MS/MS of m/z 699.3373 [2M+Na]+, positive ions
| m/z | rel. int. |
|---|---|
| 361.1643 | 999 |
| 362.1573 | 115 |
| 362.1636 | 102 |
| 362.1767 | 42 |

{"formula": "C19H22N4O2", "fragments": "361.1643 C19H22N4NaO2+", "instrument": "Bruker timsTOF Pro 2", "collision_energy": "40 eV", "ccs": "259.9"}
